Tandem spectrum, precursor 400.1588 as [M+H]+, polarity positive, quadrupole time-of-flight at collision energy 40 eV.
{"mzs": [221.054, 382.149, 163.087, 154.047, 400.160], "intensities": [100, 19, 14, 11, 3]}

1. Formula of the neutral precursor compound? C20H19F2N5O2
2. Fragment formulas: 382.149 C20H18F2N5O+; 221.054 C11H7F2N2O+; 163.087 C9H11N2O+
3. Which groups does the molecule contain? amide, benzene ring, pyridine, morpholine, pyrazole, aryl fluoride
4. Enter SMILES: Cc1cc(C(=O)Nc2ccc(N3CCOCC3)cn2)nn1-c1c(F)cccc1F
5. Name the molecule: 1-(2,6-difluorophenyl)-5-methyl-N-[5-(morpholin-4-yl)pyridin-2-yl]-1H-pyrazole-3-carboxamide
